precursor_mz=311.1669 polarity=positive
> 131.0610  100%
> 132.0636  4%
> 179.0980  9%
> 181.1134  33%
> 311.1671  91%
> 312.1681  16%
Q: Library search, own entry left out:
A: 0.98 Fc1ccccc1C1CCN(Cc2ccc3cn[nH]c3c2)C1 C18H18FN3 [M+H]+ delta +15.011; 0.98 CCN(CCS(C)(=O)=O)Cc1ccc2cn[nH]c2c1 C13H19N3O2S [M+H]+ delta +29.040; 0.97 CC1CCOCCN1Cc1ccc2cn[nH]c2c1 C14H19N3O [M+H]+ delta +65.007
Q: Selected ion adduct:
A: [M+H]+
Q: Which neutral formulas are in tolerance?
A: C18H19FN4 (+0.8 ppm), C15H20F2N4O (-2.9 ppm), C11H24FN4O3P (+8.4 ppm), C20H22O3 (+8.8 ppm); 27 CHNOPSFCl formulas within 10 ppm
Q: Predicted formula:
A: C18H19FN4
Q: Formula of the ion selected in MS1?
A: C18H20FN4+
Q: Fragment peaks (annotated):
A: 181.1134 C10H14FN2+, 179.0980 C10H12FN2+, 131.0610 C8H7N2+
Q: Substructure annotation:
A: secondary amine, tertiary amine, benzene ring, piperazine, pyrazole, aryl fluoride
Q: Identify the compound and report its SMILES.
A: c1(C2CNCCN2Cc2ccc3cn[nH]c3c2)cccc(F)c1
Q: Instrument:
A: Bruker timsTOF Pro 2
Q: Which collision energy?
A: 20 eV
Q: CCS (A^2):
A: 175.0
